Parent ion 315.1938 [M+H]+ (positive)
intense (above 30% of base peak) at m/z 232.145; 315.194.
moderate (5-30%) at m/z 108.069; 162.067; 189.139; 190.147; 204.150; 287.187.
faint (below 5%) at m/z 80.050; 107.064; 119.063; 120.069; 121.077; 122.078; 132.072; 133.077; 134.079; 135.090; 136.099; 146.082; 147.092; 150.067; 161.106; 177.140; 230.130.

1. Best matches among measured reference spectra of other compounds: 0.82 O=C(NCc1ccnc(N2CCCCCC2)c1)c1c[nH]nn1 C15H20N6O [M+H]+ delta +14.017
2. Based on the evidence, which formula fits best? C16H22N6O
3. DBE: 9
4. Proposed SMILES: C1CCCN(c2cc(CNC(=O)c3n[nH]nc3C)ccn2)CC1
5. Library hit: N-{[2-(azepan-1-yl)pyridin-4-yl]methyl}-5-methyl-2H-1,2,3-triazole-4-carboxamide
6. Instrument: Bruker timsTOF Pro 2
7. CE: 20/40/60 eV combined
8. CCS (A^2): 179.9
